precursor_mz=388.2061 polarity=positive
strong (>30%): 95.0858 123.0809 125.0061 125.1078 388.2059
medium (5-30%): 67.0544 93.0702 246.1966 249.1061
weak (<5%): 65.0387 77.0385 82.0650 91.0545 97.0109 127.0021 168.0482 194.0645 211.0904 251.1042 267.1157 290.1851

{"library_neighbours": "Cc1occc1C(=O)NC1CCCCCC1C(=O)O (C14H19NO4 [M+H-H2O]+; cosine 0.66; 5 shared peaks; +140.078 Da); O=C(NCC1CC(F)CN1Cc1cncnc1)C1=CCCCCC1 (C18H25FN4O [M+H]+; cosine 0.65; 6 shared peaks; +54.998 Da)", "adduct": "[M+H]+", "neutral_mass": "387.1980", "candidate_formulas": "C21H29N3O2S (+2.0 ppm), C14H30FN3O8 (-7.4 ppm), C15H34ClN3O4S (+7.7 ppm); 71 CHNOPSFCl formulas within 10 ppm", "formula": "C21H29N3O2S", "fragments": "249.1061 C13H17N2OS+; 125.1078 C7H13N2+; 125.0061 C6H5OS+; 123.0809 C8H11O+; 95.0858 C7H11+", "name": "1-(1-{bicyclo[4.1.0]heptane-1-carbonyl}azetidin-3-yl)-4-(5-methylthiophene-2-carbonyl)piperazine", "smiles": "Cc1ccc(C(=O)N2CCN(C3CN(C(=O)C45CCCCC4C5)C3)CC2)s1", "instrument": "Bruker timsTOF Pro 2", "collision_energy": "20/40/60 eV combined", "ccs": "201.4"}
